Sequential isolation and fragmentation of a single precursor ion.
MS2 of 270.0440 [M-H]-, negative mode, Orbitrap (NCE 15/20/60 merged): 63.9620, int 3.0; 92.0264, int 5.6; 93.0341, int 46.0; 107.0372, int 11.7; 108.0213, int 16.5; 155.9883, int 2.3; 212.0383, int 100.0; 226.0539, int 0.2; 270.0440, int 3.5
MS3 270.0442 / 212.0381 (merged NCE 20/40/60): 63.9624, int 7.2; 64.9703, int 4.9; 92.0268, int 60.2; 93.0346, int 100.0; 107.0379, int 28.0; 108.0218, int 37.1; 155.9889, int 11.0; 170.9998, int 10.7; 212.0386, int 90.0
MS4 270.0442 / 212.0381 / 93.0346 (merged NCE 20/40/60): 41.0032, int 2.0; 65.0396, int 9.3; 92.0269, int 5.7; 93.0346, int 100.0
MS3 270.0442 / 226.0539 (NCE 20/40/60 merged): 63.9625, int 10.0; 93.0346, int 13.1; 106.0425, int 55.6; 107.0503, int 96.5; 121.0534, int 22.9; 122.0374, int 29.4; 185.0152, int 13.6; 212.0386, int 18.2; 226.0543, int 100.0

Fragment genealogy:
C11H12NO5S-, minus C2H2O2 gives C9H10NO3S-, minus C3H5NO2S gives C6H5O-
C11H12NO5S-, minus CO2 gives C10H12NO3S-
1. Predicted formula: C11H13NO5S
2. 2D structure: C=CCNS(=O)(=O)c1ccc(OCC(=O)O)cc1
